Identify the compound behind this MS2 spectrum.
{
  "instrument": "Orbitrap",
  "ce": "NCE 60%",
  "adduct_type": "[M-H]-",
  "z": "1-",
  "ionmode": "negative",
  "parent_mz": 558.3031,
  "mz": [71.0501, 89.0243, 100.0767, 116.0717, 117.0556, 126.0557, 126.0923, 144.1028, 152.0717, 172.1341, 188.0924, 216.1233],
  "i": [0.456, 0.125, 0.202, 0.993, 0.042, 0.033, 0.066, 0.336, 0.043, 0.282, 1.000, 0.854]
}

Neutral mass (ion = [M-H]-): 558.3031 + 1.0073 = 559.3104 Da.
Against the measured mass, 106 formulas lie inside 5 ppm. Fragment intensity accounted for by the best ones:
C26H45N3O10 -0.2 ppm, 100%
C22H41F4N7O5 -0.3 ppm, 100%
C32H43F2NO5 -1.0 ppm, 100%
Candidate C26H45N3O10 preferred (-0.2 ppm, RDBE 6); candidates such as C22H41F4N7O5 achieve the same coverage only with more heteroatom kinds.
The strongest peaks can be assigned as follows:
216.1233 C10H18NO4-, loss of C16H26N2O6
188.0924 C8H14NO4-, loss of C18H30N2O6
144.1028 C7H14NO2-, loss of C19H30N2O8
116.0717 C5H10NO2-, loss of C21H34N2O8
71.0501 C4H7O-, loss of C22H37N3O9
Portions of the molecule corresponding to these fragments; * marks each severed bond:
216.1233 *OC(=O)C(NC(=O)C(O*)C(C)C)C(C)C
144.1028 *C(NC(=O)C(C)O)C(C)C
116.0717 *NC(C(=O)O)C(C)C
71.0501 *OC(*)C(C)C
State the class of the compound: Depsipeptides
Structure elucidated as CC(O)C(=O)NC(C(=O)OC(C(=O)NC(C(=O)OC(C)C(=O)NC(C(=O)O)C(C)C)C(C)C)C(C)C)C(C)C; its formula is C26H45N3O10.
